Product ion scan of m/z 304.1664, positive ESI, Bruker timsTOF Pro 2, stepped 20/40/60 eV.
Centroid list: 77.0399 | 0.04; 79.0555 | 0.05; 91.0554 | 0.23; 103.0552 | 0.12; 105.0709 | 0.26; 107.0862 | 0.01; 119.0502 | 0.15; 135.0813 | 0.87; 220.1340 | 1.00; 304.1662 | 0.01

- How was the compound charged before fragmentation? [M+H]+
- What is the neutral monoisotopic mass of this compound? 303.1583
- What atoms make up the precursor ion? C16H22N3O3+
- Which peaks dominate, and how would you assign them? 220.1340 C13H18NO2+, 135.0813 C9H11O+, 119.0502 C8H7O+, 105.0709 C8H9+, 103.0552 C8H7+, 91.0554 C7H7+, 79.0555 C6H7+, 77.0399 C6H5+
- m/z 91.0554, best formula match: C7H7+
- Which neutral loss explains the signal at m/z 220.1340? C3H4N2O
- Do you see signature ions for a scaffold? 91.0554 = benzyl/tropylium, 77.0399 = phenyl
- Formula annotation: C16H21N3O3
- Count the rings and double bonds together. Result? 8
- Functional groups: alcohol, methoxy, tertiary amine, benzene ring, pyrrolidine
- Molecular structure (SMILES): COCc1ccc(CN2CC(O)CC2c2nc(C)no2)cc1
